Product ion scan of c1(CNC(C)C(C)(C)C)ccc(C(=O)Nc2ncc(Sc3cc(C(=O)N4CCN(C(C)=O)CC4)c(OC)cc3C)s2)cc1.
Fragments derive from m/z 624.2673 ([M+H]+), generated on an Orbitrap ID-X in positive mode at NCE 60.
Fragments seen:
M/Z = 105.034,113.071,118.041,119.049,132.045,134.060,179.017,239.107
Relative intensity = 17,18,15,100,18,36,94,20
annotation = C7H5O+,C5H9N2O+,C8H6O+,C8H7O+,C8H6NO+,C8H8NO+,C9H7O2S+,-
